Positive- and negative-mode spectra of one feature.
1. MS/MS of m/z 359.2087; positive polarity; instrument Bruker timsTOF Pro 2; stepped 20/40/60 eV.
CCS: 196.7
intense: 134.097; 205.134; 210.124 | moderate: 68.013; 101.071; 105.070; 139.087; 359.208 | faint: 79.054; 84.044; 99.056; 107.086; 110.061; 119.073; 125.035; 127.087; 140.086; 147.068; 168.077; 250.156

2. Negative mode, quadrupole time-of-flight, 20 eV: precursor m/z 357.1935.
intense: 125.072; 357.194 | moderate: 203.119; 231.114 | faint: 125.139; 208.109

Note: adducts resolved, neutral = 358.2014 from 359.2087 as [M+H]+, 358.2008 from 357.1935 as [M-H]-.
Q: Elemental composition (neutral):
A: C19H26N4O3
Q: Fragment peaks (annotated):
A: from the [M-H]- precursor, 231.114 C13H15N2O2-, 203.119 C12H15N2O-, 125.072 C6H9N2O-
Q: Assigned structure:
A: Cc1cccc(NC(=O)CN(C)CC(=O)Nc2cc(C(C)C)no2)c1C
